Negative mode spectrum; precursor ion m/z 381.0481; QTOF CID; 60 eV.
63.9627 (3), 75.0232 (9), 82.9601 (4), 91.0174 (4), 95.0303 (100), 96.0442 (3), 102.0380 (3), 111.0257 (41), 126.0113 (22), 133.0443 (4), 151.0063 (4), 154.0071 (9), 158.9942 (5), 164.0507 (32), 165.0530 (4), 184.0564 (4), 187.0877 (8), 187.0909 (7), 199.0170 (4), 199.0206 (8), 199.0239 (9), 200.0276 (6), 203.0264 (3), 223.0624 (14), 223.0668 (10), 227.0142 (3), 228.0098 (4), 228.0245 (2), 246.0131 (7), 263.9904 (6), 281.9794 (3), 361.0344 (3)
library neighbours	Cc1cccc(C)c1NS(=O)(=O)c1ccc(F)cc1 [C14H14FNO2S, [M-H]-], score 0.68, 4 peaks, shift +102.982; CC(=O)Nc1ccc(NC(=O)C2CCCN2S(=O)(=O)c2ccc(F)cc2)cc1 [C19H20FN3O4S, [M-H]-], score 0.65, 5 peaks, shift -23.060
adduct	[M-H]-
formula	C17H16ClFN2O3S
fragments	223.0624 C11H12ClN2O-, 187.0877 C11H11N2O-, 151.0063 C7H4ClN2-, 126.0113 C6H5ClN-, 95.0303 C6H4F-, 75.0232 C6H3-
smiles	O=C(c1ccc(Cl)cc1NS(=O)(=O)c1ccccc1F)N1CCCC1
